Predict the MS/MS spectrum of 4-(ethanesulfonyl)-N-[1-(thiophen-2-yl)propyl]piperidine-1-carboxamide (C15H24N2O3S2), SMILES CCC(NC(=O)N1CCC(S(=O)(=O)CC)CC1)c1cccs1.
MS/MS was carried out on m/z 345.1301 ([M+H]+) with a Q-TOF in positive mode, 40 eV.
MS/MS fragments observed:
mz: [84.082, 91.055, 95.017, 97.011, 110.061, 125.043, 178.090, 204.070]
rel_int: [0.09, 0.04, 0.40, 0.79, 0.08, 1.00, 0.11, 0.57]
